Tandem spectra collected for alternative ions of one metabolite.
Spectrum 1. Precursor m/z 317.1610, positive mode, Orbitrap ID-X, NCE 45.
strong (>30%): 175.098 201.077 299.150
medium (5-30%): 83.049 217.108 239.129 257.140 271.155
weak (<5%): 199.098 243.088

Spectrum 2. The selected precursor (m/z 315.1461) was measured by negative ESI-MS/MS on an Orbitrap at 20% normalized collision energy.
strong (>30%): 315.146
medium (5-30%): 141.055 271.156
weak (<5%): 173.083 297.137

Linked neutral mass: 316.1537 from 317.1610 as [M+H]+, 316.1534 from 315.1461 as [M-H]-
1. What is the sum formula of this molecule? C16H20N4O3
2. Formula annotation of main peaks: from the [M-H]- precursor, 271.156 C15H19N4O-, 173.083 C9H9N4-, 141.055 C7H9O3-
3. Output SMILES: Cn1cnnc1-c1cccc(NC(=O)CC(C)(C)CC(=O)O)c1
4. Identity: 3,3-dimethyl-5-{[3-(4-methyl-4H-1,2,4-triazol-3-yl)phenyl]amino}-5-oxopentanoic acid
